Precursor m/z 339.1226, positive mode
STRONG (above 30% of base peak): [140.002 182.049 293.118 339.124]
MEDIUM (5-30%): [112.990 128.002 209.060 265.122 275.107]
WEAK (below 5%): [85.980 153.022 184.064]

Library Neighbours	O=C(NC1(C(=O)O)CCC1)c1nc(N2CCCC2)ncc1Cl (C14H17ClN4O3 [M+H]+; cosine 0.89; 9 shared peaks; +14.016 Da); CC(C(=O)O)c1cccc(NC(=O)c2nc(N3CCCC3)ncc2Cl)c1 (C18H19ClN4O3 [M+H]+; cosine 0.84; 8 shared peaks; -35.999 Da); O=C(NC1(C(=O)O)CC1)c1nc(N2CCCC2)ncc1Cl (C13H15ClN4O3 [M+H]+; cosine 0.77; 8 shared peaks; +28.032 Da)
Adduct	[M+H]+
Candidate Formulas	C15H19ClN4O3 (+2.2 ppm), C13H23O8P (+6.7 ppm), C11H23N4O4PS (-7.2 ppm); 77 CHNOPSFCl formulas within 10 ppm
Formula	C15H19ClN4O3
Fragments	293.118 C14H18ClN4O+, 275.107 C14H16ClN4+, 265.122 C13H18ClN4+, 182.049 C8H9ClN3+, 140.002 C5H3ClN3+
Smiles	O=C(NC1(C(=O)O)CCCC1)c1nc(N2CCCC2)ncc1Cl
Name	1-[5-chloro-2-(pyrrolidin-1-yl)pyrimidine-4-amido]cyclopentane-1-carboxylic acid
Instrument	Bruker timsTOF Pro 2
Collision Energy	stepped 20/40/60 eV
Ccs	180.1
